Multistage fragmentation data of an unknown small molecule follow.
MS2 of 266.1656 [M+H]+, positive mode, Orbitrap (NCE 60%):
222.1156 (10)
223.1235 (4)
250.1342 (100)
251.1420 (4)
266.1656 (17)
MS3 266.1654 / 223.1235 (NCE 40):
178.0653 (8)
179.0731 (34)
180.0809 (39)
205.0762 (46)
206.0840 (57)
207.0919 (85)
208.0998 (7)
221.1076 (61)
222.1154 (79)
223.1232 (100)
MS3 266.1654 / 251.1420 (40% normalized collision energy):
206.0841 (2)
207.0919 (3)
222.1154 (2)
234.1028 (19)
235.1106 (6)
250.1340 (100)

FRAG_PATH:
C17H20N3+, minus C2H5N gives C15H15N2+
C17H20N3+, minus CH3 gives C16H17N3+
Formula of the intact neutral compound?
C17H19N3
What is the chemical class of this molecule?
Quinolines and derivatives / Benzoquinolines
Name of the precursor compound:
Acridine orange
Compound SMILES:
CN(C)c1ccc2cc3ccc(N(C)C)cc3nc2c1
